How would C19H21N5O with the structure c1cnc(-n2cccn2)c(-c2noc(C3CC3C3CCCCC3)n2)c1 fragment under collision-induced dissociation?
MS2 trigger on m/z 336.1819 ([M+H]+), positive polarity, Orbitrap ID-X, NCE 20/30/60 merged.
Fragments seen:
55.018 4
67.054 7 C5H7+
79.054 3 C6H7+
81.070 5 C6H9+
91.054 8
157.063 4 C9H7N3+
186.077 100 C9H8N5+
336.182 44 C19H22N5O+
